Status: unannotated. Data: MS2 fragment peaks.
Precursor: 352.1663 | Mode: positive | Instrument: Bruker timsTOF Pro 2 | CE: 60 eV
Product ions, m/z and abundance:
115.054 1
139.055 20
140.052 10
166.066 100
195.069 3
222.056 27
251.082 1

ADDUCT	[M+H]+
NEUTRAL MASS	351.1583
PRECURSOR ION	C20H22N3O3+
FRAGMENTS	222.056 C14H8NO2+, 166.066 C12H8N+
FORMULA	C20H21N3O3
RDBE	12
SMILES	CC(C)NC(=O)CCNC(=O)c1ccc2nc(-c3ccccc3)oc2c1
